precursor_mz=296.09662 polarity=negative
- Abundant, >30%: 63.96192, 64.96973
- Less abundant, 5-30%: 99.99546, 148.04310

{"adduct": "[M-H]-", "neutral_mass": "297.1035", "formula": "C14H19NO4S", "smiles": "C=CCC(C)NS(=O)(=O)c1cc(C(=O)O)cc(C)c1C", "instrument": "Orbitrap ID-X", "collision_energy": "NCE 60%"}
